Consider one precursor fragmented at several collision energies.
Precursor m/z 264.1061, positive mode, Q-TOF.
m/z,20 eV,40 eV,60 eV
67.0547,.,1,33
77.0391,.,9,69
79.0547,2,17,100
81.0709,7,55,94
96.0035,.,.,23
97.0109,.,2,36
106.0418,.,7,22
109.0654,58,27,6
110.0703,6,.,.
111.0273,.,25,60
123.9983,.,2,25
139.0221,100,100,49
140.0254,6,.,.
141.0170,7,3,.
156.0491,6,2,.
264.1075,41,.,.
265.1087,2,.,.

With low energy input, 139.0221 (C7H7OS+) is the prominent product ion; with high energy input, 79.0547 (C6H7+) is.
{"adduct": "[M+H-H2O]+", "fragments": "139.0221 C7H7OS+, 123.9983 C6H4OS+, 111.0273 C6H7S+, 109.0654 C7H9O+, 106.0418 C7H6O+, 97.0109 C5H5S+, 96.0035 C5H4S+, 81.0709 C6H9+", "formula": "C14H19NO3S", "smiles": "CCc1ccsc1C(=O)NC1CCCCC1C(=O)O"}
